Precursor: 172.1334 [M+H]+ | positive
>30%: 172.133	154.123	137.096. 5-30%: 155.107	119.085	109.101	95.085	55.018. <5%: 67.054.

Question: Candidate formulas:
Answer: C9H17NO2 (+1.1 ppm)
Question: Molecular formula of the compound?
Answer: C9H17NO2
Question: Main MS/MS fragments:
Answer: 154.123 C9H16NO+, 137.096 C9H13O+, 119.085 C9H11+, 109.101 C8H13+, 95.085 C7H11+
Question: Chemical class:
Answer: Carboxylic acids and derivatives / Amino acids, peptides, and analogues
Question: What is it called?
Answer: gabapentin
Question: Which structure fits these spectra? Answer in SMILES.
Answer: NCC1(CC(=O)O)CCCCC1
Question: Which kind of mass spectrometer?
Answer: Orbitrap ID-X
Question: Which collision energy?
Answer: NCE 20%
